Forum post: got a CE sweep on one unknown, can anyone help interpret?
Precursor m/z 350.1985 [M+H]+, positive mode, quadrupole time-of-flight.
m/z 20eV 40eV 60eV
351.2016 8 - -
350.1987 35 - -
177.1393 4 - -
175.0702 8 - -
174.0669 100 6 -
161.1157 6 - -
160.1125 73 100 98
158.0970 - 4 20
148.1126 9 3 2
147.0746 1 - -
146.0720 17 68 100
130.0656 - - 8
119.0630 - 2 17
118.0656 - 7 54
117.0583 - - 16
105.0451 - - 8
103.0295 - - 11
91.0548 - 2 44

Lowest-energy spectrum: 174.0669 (C9H8N3O+) on top. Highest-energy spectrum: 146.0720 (C8H8N3+) on top.
Fragments	174.0669 C9H8N3O+; 160.1125 C11H14N+; 158.0970 C11H12N+; 146.0720 C8H8N3+; 118.0656 C8H8N+; 117.0583 C8H7N+; 103.0295 C6H3N2+; 91.0548 C7H7+
Formula	C20H23N5O
Smiles	CN(CC(=O)NCc1ccccc1N1CCCC1)c1ccc(C#N)cn1
